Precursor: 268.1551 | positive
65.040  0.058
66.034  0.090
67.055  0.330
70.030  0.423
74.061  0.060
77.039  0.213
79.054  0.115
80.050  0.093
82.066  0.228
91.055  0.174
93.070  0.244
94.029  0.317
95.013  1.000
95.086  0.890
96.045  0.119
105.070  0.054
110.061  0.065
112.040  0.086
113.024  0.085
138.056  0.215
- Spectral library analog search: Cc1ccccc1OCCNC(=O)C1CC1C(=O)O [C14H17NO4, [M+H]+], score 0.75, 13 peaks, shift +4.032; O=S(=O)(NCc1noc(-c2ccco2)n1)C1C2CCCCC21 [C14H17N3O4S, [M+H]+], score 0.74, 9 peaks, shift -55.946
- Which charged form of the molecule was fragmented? [M+H]+
- So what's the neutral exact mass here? 267.1471
- Possible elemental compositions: C14H21NO4 (+2.9 ppm), C9H22ClN5O2 (+6.1 ppm), C12H18FN5O (-6.4 ppm), C7H18FN7O3 (+8.6 ppm), C11H25NO4S (-9.8 ppm); 13 CHNOPSFCl formulas within 10 ppm
- Deduce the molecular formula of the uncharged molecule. C14H21NO4
- Tentative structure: O=C(O)C1CC1C(=O)N1CCOC2(CCCCC2)C1
- MS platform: Bruker timsTOF Pro 2
- Collision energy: 60 eV
- Collision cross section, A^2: 163.0
